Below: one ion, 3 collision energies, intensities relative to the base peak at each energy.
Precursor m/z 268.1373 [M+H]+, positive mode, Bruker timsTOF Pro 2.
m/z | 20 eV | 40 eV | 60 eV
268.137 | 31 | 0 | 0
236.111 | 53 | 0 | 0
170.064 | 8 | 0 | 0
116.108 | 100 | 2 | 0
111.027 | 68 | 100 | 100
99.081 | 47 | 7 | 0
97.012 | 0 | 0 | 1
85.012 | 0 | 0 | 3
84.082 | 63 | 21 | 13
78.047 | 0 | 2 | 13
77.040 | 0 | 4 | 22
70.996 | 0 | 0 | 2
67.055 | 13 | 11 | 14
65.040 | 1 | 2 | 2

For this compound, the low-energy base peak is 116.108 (C6H14NO+) and the high-energy base peak is 111.027 (C6H7S+).
- Molecular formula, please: C14H21NO2S
- Molecular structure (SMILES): COCC1(NC(=O)CCc2ccc(C)s2)CCC1
